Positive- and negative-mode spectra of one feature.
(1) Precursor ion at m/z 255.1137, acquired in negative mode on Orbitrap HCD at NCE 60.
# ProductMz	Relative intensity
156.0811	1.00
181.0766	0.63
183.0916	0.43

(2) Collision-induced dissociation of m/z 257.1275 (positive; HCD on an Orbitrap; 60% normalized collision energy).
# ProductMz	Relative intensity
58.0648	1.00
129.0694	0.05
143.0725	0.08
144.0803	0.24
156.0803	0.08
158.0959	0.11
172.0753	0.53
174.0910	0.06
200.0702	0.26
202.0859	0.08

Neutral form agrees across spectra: 256.1210 from 255.1137 as [M-H]-; 256.1202 from 257.1275 as [M+H]+.
1. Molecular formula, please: C15H16N2O2
2. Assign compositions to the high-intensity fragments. from the [M+H]+ precursor, 200.0702 C12H10NO2+, 172.0753 C11H10NO+, 158.0959 C11H12N+, 144.0803 C10H10N+, 58.0648 C3H8N+
3. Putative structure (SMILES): CCN1CCc2nc3ccccc3c(C(=O)O)c2C1
